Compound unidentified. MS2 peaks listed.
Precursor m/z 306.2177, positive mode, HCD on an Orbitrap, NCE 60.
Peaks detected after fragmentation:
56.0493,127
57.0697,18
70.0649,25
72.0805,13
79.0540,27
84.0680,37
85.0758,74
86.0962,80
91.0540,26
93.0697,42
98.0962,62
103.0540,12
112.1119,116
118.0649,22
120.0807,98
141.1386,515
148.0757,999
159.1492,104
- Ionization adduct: [M+H]+
- Neutral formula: C17H27N3O2
- Output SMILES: C1CN(C(=O)c2cc3c([nH]2)CCCC3)CCN1CC(C)(C)O
